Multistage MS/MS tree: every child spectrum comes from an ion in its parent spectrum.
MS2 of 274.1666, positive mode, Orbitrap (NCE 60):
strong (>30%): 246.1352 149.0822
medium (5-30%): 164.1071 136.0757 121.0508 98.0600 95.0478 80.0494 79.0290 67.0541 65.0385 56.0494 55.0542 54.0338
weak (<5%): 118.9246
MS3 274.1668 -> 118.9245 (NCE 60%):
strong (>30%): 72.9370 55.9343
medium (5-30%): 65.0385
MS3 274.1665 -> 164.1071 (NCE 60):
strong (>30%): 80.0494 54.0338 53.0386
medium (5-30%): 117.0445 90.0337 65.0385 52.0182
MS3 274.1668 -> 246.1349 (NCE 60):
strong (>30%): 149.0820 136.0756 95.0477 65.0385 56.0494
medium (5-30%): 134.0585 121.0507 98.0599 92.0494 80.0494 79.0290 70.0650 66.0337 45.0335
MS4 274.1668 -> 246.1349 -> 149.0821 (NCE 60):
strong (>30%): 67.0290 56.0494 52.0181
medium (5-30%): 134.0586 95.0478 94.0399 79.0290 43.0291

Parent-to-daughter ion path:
C14H20N5O+ -(C2H4)-> C12H16N5O+ -(C5H7NO)-> C7H9N4+
Adduct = [M+H]+
Formula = C14H19N5O
Smiles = c1cc2nnc(CC)n2nc1N1CCOC2(CCC2)C1
